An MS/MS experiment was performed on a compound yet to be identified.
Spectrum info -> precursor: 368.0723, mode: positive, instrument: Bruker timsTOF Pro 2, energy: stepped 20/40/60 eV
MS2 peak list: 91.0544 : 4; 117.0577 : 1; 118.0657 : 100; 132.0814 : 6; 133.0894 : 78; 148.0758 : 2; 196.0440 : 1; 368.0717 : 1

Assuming [M+H]+, subtracting the adduct gives 368.0723 - 1.0073 = 367.0650 Da for the neutral.
Formula: C17H18ClNO4S, +1.4 ppm, RDBE 9 (one of 136 candidates at 10 ppm).
Consistent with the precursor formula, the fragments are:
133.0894 C9H11N+, loss of C8H8ClO4S
132.0814 C9H10N+, loss of C8H9ClO4S
118.0657 C8H8N+, loss of C9H11ClO4S
91.0544 C7H7+, loss of C10H12ClNO4S; benzyl/tropylium
The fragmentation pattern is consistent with COc1cc(S(=O)(=O)N2c3ccccc3CC2C)c(OC)cc1Cl, formula C17H18ClNO4S.
